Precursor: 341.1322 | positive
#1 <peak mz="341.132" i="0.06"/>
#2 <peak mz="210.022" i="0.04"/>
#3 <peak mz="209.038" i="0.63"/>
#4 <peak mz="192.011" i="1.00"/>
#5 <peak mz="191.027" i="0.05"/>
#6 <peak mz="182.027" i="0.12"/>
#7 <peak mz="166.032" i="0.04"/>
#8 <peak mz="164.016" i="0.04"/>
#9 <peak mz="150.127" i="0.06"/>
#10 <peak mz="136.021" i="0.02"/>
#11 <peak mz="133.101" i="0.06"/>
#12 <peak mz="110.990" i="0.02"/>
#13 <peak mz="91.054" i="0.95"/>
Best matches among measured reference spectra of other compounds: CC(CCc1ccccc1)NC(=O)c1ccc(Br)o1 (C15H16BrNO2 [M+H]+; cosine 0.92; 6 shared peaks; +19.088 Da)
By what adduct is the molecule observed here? [M+H]+
Candidate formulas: C19H20N2O2S (+1.1 ppm), C13H26Cl2N4S (-1.8 ppm), C16H21FN2O3S (-2.3 ppm), C13H23Cl2FN4O (+4.8 ppm); 33 CHNOPSFCl formulas within 5 ppm
Anyone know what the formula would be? C19H20N2O2S
Formula, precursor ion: C19H21N2O2S+
Any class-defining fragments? 91.054 = benzyl/tropylium
Identify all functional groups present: amide, benzene ring, thiophene
Which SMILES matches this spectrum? CC(CCc1ccccc1)NC(=O)Cc1cc(-c2cccs2)on1
Instrument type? Orbitrap ID-X
Energy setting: NCE 30
